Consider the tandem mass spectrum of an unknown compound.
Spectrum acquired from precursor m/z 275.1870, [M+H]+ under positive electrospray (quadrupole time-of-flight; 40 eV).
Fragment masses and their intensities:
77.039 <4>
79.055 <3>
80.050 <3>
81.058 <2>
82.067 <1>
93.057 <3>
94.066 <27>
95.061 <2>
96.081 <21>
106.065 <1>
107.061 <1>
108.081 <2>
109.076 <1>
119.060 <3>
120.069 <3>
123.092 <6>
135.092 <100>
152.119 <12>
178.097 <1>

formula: C15H22N4O
smiles: O=C(NCc1cc(C2CC2)nn1C)C12CCC1CNC2
